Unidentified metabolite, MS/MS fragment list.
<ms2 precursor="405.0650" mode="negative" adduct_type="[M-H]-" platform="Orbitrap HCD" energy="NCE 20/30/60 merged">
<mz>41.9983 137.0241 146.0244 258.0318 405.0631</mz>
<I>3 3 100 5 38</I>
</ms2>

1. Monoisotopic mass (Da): 406.0720
2. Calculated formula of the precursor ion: C22H14ClN2O4-
3. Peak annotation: 258.0318 C14H9ClNO2-, 146.0244 C8H4NO2-
4. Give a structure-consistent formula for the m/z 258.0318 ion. C14H9ClNO2-
5. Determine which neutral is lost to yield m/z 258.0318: C8H5NO2
6. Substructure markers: 41.9983 = cyanate
7. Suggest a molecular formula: C22H15ClN2O4
8. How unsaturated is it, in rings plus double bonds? 16
9. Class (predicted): Anilides
10. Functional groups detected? amide, imide, phenol, benzene ring, aryl chloride
11. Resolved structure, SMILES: c1(CN2C(=O)c3ccccc3C2=O)cc(Cl)ccc1NC(=O)c1ccccc1O
12. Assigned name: CPPHA
